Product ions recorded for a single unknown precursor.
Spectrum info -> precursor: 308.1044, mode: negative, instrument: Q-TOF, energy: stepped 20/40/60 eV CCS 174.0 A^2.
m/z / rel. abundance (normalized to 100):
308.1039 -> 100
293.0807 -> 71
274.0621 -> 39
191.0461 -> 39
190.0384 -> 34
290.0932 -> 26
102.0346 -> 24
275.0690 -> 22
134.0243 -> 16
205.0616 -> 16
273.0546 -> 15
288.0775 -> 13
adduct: [M-H]-
formula: C17H15N3O3
name: 2-(4-cyanobenzamido)-5-methoxy-N-methylbenzamide
smiles: CNC(=O)c1cc(OC)ccc1NC(=O)c1ccc(C#N)cc1
